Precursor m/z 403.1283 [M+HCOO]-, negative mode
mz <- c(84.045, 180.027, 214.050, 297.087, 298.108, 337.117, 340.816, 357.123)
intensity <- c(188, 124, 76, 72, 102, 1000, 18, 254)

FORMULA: C17H18F4N2O2
PRECURSOR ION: C18H19F4N2O4-
FRAGMENTS: 357.123 C17H17F4N2O2-, 337.117 C17H16F3N2O2-, 84.045 C4H6NO-
SMILES: O=C(NC1CCN(C(=O)c2ccc(F)c(C(F)(F)F)c2)CC1)C1CC1
INSTRUMENT: Bruker timsTOF Pro 2
COLLISION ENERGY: 40 eV
CCS: 193.1
